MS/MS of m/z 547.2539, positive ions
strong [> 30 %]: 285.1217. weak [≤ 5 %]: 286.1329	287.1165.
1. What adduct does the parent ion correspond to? [2M+Na]+
2. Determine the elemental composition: C14H18N2O3
3. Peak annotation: 285.1217 C14H18N2NaO3+
4. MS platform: Bruker timsTOF Pro 2
5. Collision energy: 40 eV
6. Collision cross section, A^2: 223.0
